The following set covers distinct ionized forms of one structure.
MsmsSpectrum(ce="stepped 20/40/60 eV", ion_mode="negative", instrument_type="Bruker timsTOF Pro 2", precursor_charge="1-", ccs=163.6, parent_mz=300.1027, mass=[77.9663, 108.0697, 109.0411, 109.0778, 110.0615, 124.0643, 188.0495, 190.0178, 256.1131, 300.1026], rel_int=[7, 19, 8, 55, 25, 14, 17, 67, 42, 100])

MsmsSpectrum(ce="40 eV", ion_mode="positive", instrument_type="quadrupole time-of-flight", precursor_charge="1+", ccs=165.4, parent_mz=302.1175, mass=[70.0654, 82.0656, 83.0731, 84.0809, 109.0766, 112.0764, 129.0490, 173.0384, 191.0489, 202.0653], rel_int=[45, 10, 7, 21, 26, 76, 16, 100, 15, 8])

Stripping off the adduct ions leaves 301.1100 from 300.1027 as [M-H]-, 301.1102 from 302.1175 as [M+H]+.
formula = C12H19N3O4S
fragments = from the [M+H]+ precursor, 173.0384 C6H9N2O2S+, 112.0764 C6H10NO+, 109.0766 C6H9N2+, 84.0809 C5H10N+, 70.0654 C4H8N+
name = (3R)-1-{[2-(propan-2-yl)-1H-imidazol-4-yl]sulfonyl}piperidine-3-carboxylic acid
smiles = CC(C)c1nc(S(=O)(=O)N2CCCC(C(=O)O)C2)c[nH]1
